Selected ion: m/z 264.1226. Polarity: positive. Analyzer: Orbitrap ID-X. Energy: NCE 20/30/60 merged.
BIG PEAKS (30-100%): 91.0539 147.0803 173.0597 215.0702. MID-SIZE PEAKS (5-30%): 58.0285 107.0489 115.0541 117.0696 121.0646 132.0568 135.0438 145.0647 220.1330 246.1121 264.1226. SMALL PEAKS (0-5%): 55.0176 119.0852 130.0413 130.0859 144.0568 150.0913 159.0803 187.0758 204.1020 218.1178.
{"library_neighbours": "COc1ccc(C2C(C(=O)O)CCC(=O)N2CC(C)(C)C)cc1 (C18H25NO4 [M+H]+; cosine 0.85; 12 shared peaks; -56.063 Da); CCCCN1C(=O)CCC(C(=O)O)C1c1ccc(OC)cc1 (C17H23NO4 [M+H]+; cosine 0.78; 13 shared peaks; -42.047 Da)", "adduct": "[M+H]+", "candidate_formulas": "C12H19F2NOS (-0.8 ppm), C9H18ClN5O2 (+1.6 ppm), C14H17NO4 (-1.7 ppm), C8H18N5O3P (+2.3 ppm); 8 CHNOPSFCl formulas within 5 ppm", "formula": "C14H17NO4", "fragments": "215.0702 C13H11O3+, 173.0597 C11H9O2+, 147.0803 C10H11O+, 145.0647 C10H9O+, 91.0539 C7H7+", "diagnostic_ions": "91.0539 = benzyl/tropylium", "rdbe": "7", "groups": "carboxylic acid, lactam, methoxy, benzene ring", "smiles": "COc1ccc(C2C(C(=O)O)CCC(=O)N2C)cc1", "name": "2-(4-methoxyphenyl)-1-methyl-6-oxopiperidine-3-carboxylic acid"}
